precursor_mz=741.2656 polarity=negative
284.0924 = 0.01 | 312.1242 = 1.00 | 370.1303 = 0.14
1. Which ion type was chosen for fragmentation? [2M-H]-
2. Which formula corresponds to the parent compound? C20H21NO6
3. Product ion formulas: 370.1303 C20H20NO6-; 312.1242 C18H18NO4-
4. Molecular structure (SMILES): CCOc1cc(C(=O)NC2COc3ccccc3C2)ccc1OCC(=O)O
5. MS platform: Bruker timsTOF Pro 2
6. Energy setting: 40 eV
7. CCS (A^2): 264.3
